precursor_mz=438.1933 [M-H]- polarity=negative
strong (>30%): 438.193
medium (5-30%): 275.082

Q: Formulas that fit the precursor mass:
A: C26H25N5O2 (-0.6 ppm), C15H27F2N7O6 (+3.4 ppm), C12H31F2N7O6S (-4.3 ppm); 63 CHNOPSFCl formulas within 5 ppm
Q: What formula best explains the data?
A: C26H25N5O2
Q: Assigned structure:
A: Cc1cccc(C(=O)Nc2c(C(=O)N3CCN(c4ccccn4)CC3)[nH]c3ccccc23)c1
Q: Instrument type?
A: Orbitrap ID-X
Q: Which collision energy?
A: 20% (normalized)
